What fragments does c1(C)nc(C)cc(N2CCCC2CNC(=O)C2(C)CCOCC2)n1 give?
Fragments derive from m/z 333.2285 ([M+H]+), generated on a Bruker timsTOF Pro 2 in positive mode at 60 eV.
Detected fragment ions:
• 107.061 52 [C6H7N2+]
• 108.069 93 [C6H8N2+]
• 124.087 41 [C6H10N3+]
• 136.088 100 [C7H10N3+]
• 148.087 86 [C8H10N3+]
• 149.095 54 [C10H13O+]
• 162.103 34 [C9H12N3+]
• 190.134 32 [C11H16N3+]
